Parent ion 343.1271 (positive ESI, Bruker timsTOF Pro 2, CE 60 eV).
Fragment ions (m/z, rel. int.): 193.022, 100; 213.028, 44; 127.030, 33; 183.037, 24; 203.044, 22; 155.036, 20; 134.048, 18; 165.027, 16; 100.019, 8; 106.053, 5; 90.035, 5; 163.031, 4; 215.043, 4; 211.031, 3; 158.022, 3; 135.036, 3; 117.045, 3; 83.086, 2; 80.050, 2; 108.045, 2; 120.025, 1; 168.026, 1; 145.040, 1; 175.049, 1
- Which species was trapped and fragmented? [M+H]+
- What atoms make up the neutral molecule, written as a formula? C16H17F3N2O3
- Connectivity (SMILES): FC(F)(F)c1nc2c(NC(=O)COC3CCCCC3)cccc2o1
